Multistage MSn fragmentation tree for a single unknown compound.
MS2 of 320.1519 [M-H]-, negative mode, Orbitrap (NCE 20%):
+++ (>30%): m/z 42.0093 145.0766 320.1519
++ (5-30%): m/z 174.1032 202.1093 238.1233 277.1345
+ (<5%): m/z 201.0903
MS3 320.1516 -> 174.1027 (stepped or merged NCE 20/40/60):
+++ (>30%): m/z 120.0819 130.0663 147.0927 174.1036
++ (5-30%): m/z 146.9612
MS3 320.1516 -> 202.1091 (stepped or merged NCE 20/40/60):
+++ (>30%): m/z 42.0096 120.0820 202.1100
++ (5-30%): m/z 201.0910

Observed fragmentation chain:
C18H18N5O- -(C8H6O)-> C10H12N5-
Neutral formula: C18H19N5O. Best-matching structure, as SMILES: Cc1ccc(-n2nnnc2CNC(=O)Cc2ccccc2)cc1C.
